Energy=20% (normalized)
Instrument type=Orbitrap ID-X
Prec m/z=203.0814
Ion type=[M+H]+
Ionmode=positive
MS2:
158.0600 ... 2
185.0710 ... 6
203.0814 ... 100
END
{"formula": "C11H10N2O2", "fragments": "185.0710 C11H9N2O+", "smiles": "Cc1ccc(-n2ccnc2)c(C(=O)O)c1"}
